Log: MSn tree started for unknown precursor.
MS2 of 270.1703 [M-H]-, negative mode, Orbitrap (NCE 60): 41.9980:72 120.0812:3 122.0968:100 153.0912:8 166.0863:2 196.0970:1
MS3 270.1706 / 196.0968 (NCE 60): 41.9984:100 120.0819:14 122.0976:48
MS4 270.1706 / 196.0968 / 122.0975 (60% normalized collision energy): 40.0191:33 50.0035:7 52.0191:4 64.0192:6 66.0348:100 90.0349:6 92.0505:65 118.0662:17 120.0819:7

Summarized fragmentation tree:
C14H24NO4-, minus C4H10O gives C10H14NO3-, minus C2H2O3 gives C8H12N-
Q: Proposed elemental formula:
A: C14H25NO4
Q: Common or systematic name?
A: Boc-dl-cha-oh
Q: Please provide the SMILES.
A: C(CC1CCCCC1)(NC(=O)OC(C)(C)C)C(=O)O
